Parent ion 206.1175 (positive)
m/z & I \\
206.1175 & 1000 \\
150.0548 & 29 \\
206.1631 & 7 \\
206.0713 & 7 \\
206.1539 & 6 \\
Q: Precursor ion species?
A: [M+H]+
Q: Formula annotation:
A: C12H15NO2
Q: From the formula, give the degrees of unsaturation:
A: 6
Q: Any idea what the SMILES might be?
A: O=C(O)c1ccc(N2CCCCC2)cc1
Q: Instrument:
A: Orbitrap ID-X
Q: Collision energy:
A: 20% (normalized)
